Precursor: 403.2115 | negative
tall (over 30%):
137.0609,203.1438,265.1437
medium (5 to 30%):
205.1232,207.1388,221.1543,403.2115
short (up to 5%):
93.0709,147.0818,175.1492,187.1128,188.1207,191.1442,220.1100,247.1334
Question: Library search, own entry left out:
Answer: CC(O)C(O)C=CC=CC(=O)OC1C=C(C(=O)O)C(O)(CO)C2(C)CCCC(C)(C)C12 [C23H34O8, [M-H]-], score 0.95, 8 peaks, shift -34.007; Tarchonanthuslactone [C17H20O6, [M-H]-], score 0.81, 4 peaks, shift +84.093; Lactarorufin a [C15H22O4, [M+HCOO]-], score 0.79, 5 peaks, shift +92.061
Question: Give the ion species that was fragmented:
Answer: [M-H]-
Question: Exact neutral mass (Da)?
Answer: 404.2199
Question: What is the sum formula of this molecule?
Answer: C23H32O6
Question: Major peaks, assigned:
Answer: 265.1437 C15H21O4-; 221.1543 C14H21O2-; 207.1388 C13H19O2-; 203.1438 C14H19O-; 137.0609 C8H9O2-
Question: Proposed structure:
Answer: CC=CC=CC=CC(=O)OC1C=C(CO)C(O)(C(=O)O)C2(C)CCCC(C)(C)C12
Question: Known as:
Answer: Ustusoic acid A
Question: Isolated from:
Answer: Aspergillus ustus
Question: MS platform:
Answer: Orbitrap ID-X
Question: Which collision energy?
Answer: NCE 30
